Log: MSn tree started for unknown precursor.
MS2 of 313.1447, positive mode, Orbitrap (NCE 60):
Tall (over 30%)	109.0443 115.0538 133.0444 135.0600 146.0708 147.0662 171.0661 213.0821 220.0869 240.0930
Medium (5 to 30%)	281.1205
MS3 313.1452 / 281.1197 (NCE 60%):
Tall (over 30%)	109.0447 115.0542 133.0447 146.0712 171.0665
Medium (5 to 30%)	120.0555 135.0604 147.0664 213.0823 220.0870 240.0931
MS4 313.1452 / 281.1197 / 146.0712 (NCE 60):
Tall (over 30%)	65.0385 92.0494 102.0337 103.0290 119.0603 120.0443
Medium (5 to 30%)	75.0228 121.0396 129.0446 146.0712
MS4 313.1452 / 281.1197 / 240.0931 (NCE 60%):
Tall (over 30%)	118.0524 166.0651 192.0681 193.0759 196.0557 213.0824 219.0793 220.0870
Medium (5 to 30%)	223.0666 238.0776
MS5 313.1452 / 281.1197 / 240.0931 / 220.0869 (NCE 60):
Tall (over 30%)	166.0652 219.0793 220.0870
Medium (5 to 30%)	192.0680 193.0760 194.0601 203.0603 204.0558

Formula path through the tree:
C17H18FN4O+, minus CH4O gives C16H14FN4+, minus C2H3N gives C14H11FN3+, minus FH gives C14H10N3+
- Which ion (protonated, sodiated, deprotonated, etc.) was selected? [M+H]+
- Formula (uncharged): C17H17FN4O
- Proposed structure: COC(C)(CNc1ncnc2ncccc12)c1ccccc1F
